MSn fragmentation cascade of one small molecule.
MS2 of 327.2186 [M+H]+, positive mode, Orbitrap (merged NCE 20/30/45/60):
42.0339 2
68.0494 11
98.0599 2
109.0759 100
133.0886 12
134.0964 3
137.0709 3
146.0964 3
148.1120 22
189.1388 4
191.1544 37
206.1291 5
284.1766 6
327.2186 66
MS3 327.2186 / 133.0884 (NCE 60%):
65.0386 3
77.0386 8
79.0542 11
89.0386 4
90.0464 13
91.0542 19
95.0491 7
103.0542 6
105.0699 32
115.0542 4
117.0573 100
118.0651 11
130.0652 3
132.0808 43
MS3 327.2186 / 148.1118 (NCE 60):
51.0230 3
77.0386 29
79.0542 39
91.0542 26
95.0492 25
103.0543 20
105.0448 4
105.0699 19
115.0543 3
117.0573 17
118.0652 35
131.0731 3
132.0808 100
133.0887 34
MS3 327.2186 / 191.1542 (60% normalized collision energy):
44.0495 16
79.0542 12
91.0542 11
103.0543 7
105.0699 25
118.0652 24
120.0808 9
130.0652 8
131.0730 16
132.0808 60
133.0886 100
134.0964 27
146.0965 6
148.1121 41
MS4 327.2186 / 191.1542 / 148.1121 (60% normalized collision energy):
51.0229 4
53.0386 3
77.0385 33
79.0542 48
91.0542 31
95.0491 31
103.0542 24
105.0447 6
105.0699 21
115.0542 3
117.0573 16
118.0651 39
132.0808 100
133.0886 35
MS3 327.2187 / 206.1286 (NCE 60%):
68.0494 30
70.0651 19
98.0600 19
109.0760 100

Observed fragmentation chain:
C19H27N4O+, minus C10H16N3O gives C9H11N+
C19H27N4O+, minus C9H13N3O gives C10H14N+
C19H27N4O+, minus C7H8N2O gives C12H19N2+, minus C2H5N gives C10H14N+
C19H27N4O+, minus C8H11N gives C11H16N3O+
Q: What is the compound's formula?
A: C19H26N4O
Q: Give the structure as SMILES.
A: Cc1cccc(N2CCN(C(=O)Cc3c(C)n[nH]c3C)CC2)c1C
Q: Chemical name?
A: 2-(3,5-dimethyl-1H-pyrazol-4-yl)-1-[4-(2,3-dimethylphenyl)piperazin-1-yl]ethan-1-one
